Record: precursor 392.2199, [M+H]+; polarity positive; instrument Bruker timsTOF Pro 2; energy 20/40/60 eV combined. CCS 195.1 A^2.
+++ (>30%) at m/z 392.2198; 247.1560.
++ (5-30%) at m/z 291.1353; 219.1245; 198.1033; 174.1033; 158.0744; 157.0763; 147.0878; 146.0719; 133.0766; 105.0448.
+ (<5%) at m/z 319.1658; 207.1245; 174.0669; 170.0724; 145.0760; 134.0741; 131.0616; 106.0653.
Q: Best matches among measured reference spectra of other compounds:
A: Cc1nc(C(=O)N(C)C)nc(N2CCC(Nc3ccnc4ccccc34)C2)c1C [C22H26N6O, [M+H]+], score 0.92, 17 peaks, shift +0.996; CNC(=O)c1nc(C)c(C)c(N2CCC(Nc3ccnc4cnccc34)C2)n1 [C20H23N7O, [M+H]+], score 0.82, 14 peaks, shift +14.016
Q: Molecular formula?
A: C21H25N7O
Q: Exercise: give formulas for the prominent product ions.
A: 247.1560 C13H19N4O+; 174.1033 C10H12N3+; 146.0719 C8H8N3+
Q: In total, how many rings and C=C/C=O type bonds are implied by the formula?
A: 13
Q: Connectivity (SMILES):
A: Cc1nc(C(=O)N(C)C)nc(N2CCC(Nc3ccnc4ncccc34)C2)c1C
Q: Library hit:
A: N,N,4,5-tetramethyl-6-[(3R)-3-[(1,8-naphthyridin-4-yl)amino]pyrrolidin-1-yl]pyrimidine-2-carboxamide
